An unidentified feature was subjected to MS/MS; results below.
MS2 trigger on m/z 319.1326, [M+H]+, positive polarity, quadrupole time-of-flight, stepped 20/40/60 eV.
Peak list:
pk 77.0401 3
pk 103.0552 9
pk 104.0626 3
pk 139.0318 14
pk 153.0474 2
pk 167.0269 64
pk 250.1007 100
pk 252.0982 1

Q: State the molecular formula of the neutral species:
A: C16H19ClN4O
Q: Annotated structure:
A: Cc1cc(Cl)c(C(=O)N2CCCC2Cn2ccnn2)cc1C
